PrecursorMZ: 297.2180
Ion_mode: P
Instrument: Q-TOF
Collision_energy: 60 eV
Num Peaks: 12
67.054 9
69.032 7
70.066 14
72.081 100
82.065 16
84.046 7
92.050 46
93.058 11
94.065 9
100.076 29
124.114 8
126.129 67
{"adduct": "[M+H]+", "formula": "C16H28N2O3", "smiles": "CC1(C)CC(O)CCN(C(=O)C2CN(C3CCOC3)C2)C1"}
